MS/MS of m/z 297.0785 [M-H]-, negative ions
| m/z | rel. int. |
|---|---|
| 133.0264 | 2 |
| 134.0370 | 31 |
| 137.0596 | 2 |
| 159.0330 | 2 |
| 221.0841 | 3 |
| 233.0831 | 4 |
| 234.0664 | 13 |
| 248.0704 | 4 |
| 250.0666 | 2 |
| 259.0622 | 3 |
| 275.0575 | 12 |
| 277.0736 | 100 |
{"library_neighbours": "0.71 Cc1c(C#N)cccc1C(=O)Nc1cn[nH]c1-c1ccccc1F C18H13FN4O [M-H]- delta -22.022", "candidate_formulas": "C18H10N4O (+1.1 ppm), C15H11FN4O2 (-2.8 ppm), C11H19FO6S (-9.6 ppm); 45 CHNOPSFCl formulas within 10 ppm", "formula": "C15H11FN4O2", "groups": "amide; benzene ring; pyridine; imidazole; aryl fluoride", "smiles": "O=C(c1ccnc2[nH]c(O)nc12)N1CCc2cccc(F)c21", "name": "7-(7-fluoro-2,3-dihydro-1H-indole-1-carbonyl)-3H-imidazo[4,5-b]pyridin-2-ol", "instrument": "Bruker timsTOF Pro 2", "collision_energy": "40 eV", "ccs": "218.1"}
